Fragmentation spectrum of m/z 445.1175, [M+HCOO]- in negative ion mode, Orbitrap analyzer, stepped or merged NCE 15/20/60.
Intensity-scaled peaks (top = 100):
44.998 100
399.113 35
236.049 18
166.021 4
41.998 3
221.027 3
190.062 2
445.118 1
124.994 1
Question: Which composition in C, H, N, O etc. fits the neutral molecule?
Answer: C19H20N4O4S
Question: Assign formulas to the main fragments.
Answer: 399.113 C19H19N4O4S-, 236.049 C10H10N3O2S-, 166.021 C7H6N2OS-
Question: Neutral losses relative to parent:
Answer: CH2O2 (formic acid from the adduct) to 399.113
Question: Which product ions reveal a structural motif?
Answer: 41.998 = cyanate
Question: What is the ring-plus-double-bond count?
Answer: 12
Question: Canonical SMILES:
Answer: COc1cccc(CNC(=O)Cn2ncc3c(c2=O)N(C2CC2)C(=O)CS3)c1
